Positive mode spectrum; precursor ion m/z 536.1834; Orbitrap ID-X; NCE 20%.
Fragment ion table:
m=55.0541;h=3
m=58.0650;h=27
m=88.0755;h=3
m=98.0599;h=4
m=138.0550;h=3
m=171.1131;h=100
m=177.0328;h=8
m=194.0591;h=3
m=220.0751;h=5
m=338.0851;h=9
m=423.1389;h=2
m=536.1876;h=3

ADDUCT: [M+H]+
NEUTRAL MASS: 535.1764
FRAGMENTS: 171.1131 C8H15N2O2+; 138.0550 C7H8NO2+; 98.0599 C5H8NO+; 88.0755 C4H10NO+; 58.0650 C3H8N+
FORMULA: C23H29F4N3O5S
RDBE: 9
GROUPS: amide, sulfone, ketone, secondary amine, benzene ring, trifluoromethyl, aryl fluoride
SMILES: c1(F)ccc(C(NC(CS(=O)(=O)CC2CC2)C(=O)NC(CC)C(=O)C(=O)NC2CC2)C(F)(F)F)cc1
